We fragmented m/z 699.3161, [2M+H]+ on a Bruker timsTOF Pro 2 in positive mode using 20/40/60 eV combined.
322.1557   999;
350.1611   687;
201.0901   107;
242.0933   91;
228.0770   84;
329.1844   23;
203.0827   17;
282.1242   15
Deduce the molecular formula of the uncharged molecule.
C19H19N5O2
Assigned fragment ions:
350.1611 C19H20N5O2+, 322.1557 C19H20N3O2+, 242.0933 C13H12N3O2+, 228.0770 C12H10N3O2+
Structure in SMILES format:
C(=O)(CCC1(CCC#C)N=N1)Nc1ccc2nc3n(c(=O)c2c1)CCC3
